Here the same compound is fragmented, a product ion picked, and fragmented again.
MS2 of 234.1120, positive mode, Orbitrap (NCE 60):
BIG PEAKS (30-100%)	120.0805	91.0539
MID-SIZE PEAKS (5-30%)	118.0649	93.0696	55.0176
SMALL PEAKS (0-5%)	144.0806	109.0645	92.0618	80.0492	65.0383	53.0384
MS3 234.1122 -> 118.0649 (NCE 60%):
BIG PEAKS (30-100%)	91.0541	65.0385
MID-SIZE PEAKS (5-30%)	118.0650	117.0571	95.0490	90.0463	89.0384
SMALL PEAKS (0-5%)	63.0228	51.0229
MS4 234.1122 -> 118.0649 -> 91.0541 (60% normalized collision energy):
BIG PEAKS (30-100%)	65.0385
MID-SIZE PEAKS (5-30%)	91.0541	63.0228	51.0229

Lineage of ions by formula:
C13H16NO3+ -(C5H8O3)-> C8H8N+ -(CHN)-> C7H7+
The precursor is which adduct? [M+H]+
Which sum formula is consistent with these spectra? C13H15NO3
What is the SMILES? Cc1ccccc1N1CC(C(=O)O)CCC1=O
